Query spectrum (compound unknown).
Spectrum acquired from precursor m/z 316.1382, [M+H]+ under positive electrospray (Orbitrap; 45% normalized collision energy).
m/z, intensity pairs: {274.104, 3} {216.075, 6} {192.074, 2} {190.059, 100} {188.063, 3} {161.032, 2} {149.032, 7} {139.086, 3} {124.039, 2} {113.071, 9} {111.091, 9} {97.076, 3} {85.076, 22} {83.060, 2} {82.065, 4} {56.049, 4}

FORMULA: C13H16F3N5O
GROUPS: lactam, tertiary amine, piperazine, pyrimidine, trifluoromethyl
SMILES: Cc1nc(N2CC(N3CCNC(=O)C3)C2)cc(C(F)(F)F)n1
